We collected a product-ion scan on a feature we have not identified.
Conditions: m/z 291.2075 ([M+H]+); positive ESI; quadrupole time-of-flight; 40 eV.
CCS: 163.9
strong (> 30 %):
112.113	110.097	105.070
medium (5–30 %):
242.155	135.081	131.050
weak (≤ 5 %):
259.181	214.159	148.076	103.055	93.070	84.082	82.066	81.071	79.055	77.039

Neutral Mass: 290.1994
Formula: C17H26N2O2
Groups: amide, methoxy, secondary amine, benzene ring, piperidine
Smiles: c1c(COC)cccc1CC(=O)NCCC1CCCNC1
Name: 2-[3-(methoxymethyl)phenyl]-N-[2-(piperidin-3-yl)ethyl]acetamide
